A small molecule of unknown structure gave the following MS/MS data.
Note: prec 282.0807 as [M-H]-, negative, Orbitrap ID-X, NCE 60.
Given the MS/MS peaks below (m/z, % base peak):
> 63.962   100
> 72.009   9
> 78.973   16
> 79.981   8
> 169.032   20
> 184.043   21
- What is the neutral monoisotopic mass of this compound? 283.0878
- Assign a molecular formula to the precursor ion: C13H16NO4S-
- Label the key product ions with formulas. 184.043 C8H10NO2S-, 169.032 C8H9O2S-, 63.962 O2S-
- Fragment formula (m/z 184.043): C8H10NO2S-
- From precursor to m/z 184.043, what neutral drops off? C5H6O2
- So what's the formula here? C13H17NO4S
- What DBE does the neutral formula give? 6
- Does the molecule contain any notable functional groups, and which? carboxylic acid; sulfonamide; benzene ring
- Compound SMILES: C=CCC(NS(=O)(=O)c1ccccc1CC)C(=O)O
